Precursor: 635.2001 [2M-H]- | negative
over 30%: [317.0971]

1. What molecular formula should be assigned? C16H18N2O3S
2. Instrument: Bruker timsTOF Pro 2
3. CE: 20 eV
4. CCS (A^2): 248.3
